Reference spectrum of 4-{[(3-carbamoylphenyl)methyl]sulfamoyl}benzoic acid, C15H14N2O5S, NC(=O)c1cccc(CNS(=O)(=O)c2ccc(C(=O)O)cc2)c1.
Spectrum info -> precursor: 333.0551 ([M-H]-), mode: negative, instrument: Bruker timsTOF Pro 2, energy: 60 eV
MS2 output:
63.963 [7], 64.970 [7], 77.040 [24], 78.974 [14], 79.981 [8], 90.034 [4], 91.042 [8], 92.051 [66], 93.035 [29], 120.045 [5], 134.006 [2], 141.001 [27], 156.013 [100], 195.025 [3]
